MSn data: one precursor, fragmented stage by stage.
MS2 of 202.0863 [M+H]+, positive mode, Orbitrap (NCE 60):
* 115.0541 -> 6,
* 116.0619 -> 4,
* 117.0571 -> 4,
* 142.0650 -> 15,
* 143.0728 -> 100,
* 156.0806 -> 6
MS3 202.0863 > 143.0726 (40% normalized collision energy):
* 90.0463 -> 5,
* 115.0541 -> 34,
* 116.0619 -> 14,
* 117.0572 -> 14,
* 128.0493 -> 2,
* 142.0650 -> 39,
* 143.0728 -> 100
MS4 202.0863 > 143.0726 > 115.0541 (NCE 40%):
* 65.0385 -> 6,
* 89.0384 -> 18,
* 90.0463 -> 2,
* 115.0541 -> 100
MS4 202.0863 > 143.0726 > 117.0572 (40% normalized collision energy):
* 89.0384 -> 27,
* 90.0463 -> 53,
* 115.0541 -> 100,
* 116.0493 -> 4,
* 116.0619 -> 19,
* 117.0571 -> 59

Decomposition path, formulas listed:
C12H12NO2+ -(C2H3O2)-> C10H9N+ -(CH2N)-> C9H7+
C12H12NO2+ -(C2H3O2)-> C10H9N+ -(C2H2)-> C8H7N+
Formula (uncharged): C12H11NO2. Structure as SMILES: O=C(O)CCc1cnc2ccccc2c1. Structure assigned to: 3-(QUINOLIN-3-YL)PROPANOIC ACID.
